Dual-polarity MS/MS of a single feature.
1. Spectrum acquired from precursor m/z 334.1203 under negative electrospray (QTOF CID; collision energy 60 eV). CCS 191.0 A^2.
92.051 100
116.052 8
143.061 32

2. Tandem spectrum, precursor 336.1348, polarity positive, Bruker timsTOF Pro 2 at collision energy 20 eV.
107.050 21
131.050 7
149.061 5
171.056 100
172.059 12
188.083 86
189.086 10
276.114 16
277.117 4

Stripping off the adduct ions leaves 335.1276 from 334.1203 as [M-H]-, 335.1275 from 336.1348 as [M+H]+.
{"formula": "C19H17N3O3", "fragments": "from the [M+H]+ precursor, 276.114 C17H14N3O+, 188.083 C10H10N3O+, 171.056 C10H7N2O+, 149.061 C9H9O2+, 131.050 C9H7O+", "smiles": "O=C(O)CC(NC(=O)c1ccn(-c2ccccc2)n1)c1ccccc1"}
